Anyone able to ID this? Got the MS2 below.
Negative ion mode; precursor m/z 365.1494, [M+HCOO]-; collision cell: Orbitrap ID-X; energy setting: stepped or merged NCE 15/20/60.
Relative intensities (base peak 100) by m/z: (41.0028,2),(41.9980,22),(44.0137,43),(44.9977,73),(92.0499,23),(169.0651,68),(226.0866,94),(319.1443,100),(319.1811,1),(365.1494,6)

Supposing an [M+HCOO]- ion, M works out to 365.1494 - 44.9982 = 320.1512 Da.
Candidate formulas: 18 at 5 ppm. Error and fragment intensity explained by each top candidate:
C12H24N4O4S -2.0 ppm, 84%
C10H18F2N8O2 -2.8 ppm, 100%
C20H20N2O2 -4.0 ppm, 100%
C11H22FN6O2P -4.3 ppm, 84%
C12H22ClFN6O -4.9 ppm, 84%
Tied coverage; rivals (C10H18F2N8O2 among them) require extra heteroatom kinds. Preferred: C20H20N2O2, -4.0 ppm, RDBE 12.
Interpreting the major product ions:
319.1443 C20H19N2O2-, loss of formic acid from the adduct (CH2O2)
226.0866 C14H12NO2-, loss of C7H9NO2
169.0651 C12H9O-, loss of C9H12N2O3
92.0499 C6H6N-, loss of C15H15NO4
44.0137 CH2NO-, loss of C20H19NO3
These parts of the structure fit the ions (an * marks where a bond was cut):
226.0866 *C(=O)NCCC(O)c1cccc2ccccc12
169.0651 *CC(O)c1cccc2ccccc12
92.0499 *Nc1ccccc1
ID: O=C(NCCC(O)c1cccc2ccccc12)Nc1ccccc1  FORMULA: C20H20N2O2
